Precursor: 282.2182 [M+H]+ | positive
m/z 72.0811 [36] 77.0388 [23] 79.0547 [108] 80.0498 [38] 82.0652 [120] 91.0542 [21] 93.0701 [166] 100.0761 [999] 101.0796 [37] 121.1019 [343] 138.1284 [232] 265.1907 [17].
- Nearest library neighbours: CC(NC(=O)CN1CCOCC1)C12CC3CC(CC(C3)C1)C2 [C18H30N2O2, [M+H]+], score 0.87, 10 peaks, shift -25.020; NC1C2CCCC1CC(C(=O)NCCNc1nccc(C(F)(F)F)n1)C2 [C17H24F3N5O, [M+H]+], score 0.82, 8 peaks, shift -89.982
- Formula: C15H27N3O2
- What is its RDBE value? 4
- Identify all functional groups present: amide, primary amine, secondary amine, morpholine
- Candidate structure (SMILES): CC1OCCNC1C(=O)NC1C2CCCC1CC(N)C2
- Which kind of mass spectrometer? Bruker timsTOF Pro 2
- CE: 40 eV
- CCS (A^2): 175.3
